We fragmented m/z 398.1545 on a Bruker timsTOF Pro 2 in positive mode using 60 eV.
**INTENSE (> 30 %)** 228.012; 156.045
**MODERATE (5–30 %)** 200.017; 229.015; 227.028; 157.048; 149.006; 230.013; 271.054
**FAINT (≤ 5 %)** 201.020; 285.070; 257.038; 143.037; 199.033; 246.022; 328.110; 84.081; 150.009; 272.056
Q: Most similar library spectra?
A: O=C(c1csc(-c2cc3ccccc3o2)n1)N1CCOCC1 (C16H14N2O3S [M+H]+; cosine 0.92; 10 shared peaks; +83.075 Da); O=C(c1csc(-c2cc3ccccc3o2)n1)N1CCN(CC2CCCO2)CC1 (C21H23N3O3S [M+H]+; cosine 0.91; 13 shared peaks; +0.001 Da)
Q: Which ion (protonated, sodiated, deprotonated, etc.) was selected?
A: [M+H]+
Q: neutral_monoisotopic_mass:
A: 397.1460
Q: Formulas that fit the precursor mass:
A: C21H23N3O3S (+3.0 ppm), C11H24ClF4N7S (+8.5 ppm), C17H19N9OS (+9.8 ppm); 119 CHNOPSFCl formulas within 10 ppm
Q: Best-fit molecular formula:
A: C21H23N3O3S
Q: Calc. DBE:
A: 12
Q: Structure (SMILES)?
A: CC(C)C(=O)N1CCCN(C(=O)c2csc(-c3cc4ccccc4o3)n2)CC1
